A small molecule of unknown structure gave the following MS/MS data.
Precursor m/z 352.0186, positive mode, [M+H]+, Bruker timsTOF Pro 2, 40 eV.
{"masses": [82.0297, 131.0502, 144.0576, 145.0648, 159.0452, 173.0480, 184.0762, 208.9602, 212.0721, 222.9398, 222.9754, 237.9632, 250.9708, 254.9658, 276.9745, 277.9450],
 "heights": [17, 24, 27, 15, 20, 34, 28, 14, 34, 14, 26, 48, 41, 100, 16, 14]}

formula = C15H14BrNO4
smiles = C=CCc1c(C(=O)OC)ccc(Br)c1OCc1ccon1
